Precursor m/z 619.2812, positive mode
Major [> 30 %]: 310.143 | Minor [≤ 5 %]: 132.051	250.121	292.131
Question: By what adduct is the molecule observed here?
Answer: [2M+H]+
Question: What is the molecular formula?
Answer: C19H19NO3
Question: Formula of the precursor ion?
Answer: C38H39N2O6+
Question: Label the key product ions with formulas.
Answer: 310.143 C19H20NO3+
Question: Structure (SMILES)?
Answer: O=C(O)CC(NC(=O)C1CCc2ccccc21)c1ccccc1
Question: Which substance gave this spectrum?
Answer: 3-[(2,3-dihydro-1H-inden-1-yl)formamido]-3-phenylpropanoic acid
Question: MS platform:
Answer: Bruker timsTOF Pro 2
Question: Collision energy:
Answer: 20 eV
Question: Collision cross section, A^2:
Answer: 244.3
